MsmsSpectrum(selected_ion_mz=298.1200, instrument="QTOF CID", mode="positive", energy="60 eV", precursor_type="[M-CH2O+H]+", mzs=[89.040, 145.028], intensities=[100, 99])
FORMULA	C17H17N3O4
RDBE	11
SMILES	COC1CC(c2nc(C)no2)N(C(=O)c2cc3ccccc3o2)C1
